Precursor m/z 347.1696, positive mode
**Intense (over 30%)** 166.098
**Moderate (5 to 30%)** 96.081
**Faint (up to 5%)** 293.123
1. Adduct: [M+H]+
2. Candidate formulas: C17H25ClF2N2O (-0.1 ppm), C15H21F3N4O2 (+1.9 ppm), C13H18N10O2 (+2.6 ppm), C14H27N4O2PS (+8.9 ppm), C11H17F3N10 (+9.7 ppm); 59 CHNOPSFCl formulas within 10 ppm
3. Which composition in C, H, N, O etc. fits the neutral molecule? C15H21F3N4O2
4. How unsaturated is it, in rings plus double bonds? 6
5. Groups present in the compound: amide, trifluoromethyl
6. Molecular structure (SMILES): C(F)(F)(F)CN(C(=O)Cn1nc2n(c1=O)CCCCC2)C1CCC1
7. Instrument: Bruker timsTOF Pro 2
8. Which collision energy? 40 eV
9. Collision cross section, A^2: 174.6
